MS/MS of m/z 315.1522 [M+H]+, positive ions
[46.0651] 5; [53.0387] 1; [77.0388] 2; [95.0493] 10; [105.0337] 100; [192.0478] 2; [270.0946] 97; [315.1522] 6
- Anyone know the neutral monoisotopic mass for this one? 314.1453
- Formulas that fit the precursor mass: C17H24ClFO2 (+0.1 ppm), C8H20F2N8OS (+0.1 ppm), C18H22N2OS (-1.1 ppm), C19H23O2P (+4.3 ppm); 18 CHNOPSFCl formulas within 5 ppm
- So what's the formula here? C18H22N2OS
- Fragment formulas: 270.0946 C16H16NOS+, 105.0337 C7H5O+, 46.0651 C2H8N+
- What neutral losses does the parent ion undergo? C2H7N (dimethylamine or ethylamine) to 270.0946
- Groups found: amide, tertiary amine, benzene ring, thiophene
- Propose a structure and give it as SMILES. CN(C)Cc1sc2c(c1NC(=O)c1ccccc1)CCCC2
- Which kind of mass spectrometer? Orbitrap ID-X
- Which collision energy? merged NCE 15/20/60
